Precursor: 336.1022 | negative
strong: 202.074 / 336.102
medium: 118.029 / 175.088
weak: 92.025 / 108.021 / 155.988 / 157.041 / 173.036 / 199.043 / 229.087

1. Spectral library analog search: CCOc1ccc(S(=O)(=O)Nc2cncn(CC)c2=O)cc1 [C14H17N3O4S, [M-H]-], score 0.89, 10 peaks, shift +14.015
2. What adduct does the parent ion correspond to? [M-H]-
3. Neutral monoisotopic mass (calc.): 337.1096
4. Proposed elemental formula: C15H19N3O4S
5. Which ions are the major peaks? 199.043 C9H11O3S-
6. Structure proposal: O(c1ccc(S(=O)(=O)Nc2cncn(CC)c2=O)cc1)C(C)C
7. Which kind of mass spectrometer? Bruker timsTOF Pro 2
8. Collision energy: 20/40/60 eV combined
9. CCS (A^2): 198.6
